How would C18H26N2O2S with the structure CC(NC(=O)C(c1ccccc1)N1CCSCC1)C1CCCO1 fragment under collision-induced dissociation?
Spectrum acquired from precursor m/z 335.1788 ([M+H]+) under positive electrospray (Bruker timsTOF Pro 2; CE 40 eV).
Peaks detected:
strong (>30%): 192.085 [C11H14NS+]
medium (5-30%): 91.055 [C7H7+] 97.065 [C6H9O+] 99.081 [C6H11O+] 114.092 [C6H12NO+] 136.022 164.053 [C9H10NS+] 194.081 204.139 [C13H18NO+]
weak (<5%): 106.066 [C7H8N+]
Ion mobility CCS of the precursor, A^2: 182.1
